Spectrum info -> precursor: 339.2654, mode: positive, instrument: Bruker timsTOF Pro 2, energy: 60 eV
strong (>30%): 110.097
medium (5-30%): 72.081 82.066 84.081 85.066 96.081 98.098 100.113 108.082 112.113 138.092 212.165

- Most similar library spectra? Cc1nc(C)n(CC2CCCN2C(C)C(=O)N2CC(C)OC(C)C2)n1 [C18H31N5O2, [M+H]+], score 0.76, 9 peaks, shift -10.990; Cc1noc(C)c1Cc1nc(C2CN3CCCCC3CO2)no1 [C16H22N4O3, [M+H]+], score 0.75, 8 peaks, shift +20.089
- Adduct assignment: [M+H]+
- Formula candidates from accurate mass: C16H35FN2O4 (+0.1 ppm), C12H34N8OS (+1.5 ppm), C19H34N2O3 (+3.5 ppm); 13 CHNOPSFCl formulas within 10 ppm
- Provide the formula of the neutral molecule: C19H34N2O3
- Assign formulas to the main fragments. 212.165 C12H22NO2+; 138.092 C8H12NO+; 112.113 C7H14N+; 110.097 C7H12N+; 100.113 C6H14N+; 84.081 C5H10N+; 82.066 C5H8N+; 72.081 C4H10N+
- Diagnostic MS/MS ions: 84.081 = tetrahydropyridinium (piperidine type)
- Can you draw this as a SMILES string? C1COC(COCCN2CCCC(C(=O)N3CCCCCC3)C2)C1
